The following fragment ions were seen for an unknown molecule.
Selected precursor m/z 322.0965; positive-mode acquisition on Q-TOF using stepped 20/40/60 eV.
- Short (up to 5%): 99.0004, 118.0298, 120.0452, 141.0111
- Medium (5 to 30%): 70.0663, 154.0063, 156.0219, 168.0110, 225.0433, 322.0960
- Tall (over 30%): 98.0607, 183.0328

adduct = [M+H]+
formula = C15H16ClN3O3
smiles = COc1c(Cl)cccc1-c1noc(CC2CCCC(=O)N2)n1
